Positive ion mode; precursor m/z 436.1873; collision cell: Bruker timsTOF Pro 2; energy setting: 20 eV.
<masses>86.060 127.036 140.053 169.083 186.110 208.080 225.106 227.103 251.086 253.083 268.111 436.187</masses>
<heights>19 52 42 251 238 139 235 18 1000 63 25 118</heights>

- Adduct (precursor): [M+H]+
- Give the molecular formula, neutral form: C22H27F2N3O2S
- Calc. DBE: 10
- Propose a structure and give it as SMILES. c1c(F)ccc(C(CCC)NC(=O)NCCCC(=O)N2CCc3sccc3C2)c1F
- Annotated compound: 1-[1-(2,4-difluorophenyl)butyl]-3-(4-oxo-4-{4H,5H,6H,7H-thieno[3,2-c]pyridin-5-yl}butyl)urea
